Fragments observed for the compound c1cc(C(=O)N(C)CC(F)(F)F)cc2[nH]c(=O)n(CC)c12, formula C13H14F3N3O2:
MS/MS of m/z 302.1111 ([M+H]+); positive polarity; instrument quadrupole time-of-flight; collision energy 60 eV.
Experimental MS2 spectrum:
**major, 30-100%** 90.0349
**moderate, 5-30%** 105.0450 [C6H5N2+] 115.0550 133.0404 140.0317 [C4H5F3NO+] 146.0490 161.0350 [C8H5N2O2+]
**minor, 0-5%** 146.0856 161.0721
